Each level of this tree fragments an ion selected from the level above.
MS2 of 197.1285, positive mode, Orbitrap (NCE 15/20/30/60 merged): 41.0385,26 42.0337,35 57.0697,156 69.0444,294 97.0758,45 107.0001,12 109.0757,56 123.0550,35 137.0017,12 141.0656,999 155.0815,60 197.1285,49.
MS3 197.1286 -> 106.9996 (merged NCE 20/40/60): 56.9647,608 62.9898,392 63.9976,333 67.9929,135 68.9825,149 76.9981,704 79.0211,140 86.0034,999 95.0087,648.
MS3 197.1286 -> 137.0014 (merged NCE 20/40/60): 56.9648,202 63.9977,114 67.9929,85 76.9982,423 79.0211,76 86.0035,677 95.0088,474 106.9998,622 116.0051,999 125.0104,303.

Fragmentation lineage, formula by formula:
C10H17N2O2+ -(C5H16N)-> C5HNO2+
C10H17N2O2+ -(H16N2O)-> C10HO+
{"adduct": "[M+H]+", "formula": "C10H16N2O2", "smiles": "CCc1c(C(=O)O)cnn1C(C)(C)C", "name": "1-tert-butyl-5-ethyl-1H-pyrazole-4-carboxylic acid"}
